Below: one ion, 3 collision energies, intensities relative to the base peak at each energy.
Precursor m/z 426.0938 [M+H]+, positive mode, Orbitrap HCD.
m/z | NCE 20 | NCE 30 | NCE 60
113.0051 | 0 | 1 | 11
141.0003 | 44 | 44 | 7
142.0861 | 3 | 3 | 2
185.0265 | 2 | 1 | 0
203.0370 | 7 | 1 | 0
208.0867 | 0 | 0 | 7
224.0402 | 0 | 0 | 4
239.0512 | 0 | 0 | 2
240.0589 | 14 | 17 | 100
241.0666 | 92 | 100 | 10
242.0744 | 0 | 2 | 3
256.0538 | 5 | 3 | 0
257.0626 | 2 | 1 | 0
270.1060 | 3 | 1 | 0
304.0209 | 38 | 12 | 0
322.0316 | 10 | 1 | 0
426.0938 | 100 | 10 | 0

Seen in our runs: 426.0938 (C21H20N3O3S2+) tops the low-energy scan, 240.0589 (C13H10N3S+) tops the high-energy scan.
FORMULA: C21H19N3O3S2
SMILES: CCOc1ccccc1S(=O)(=O)Nc1cccc(-c2nc3cccnc3s2)c1C
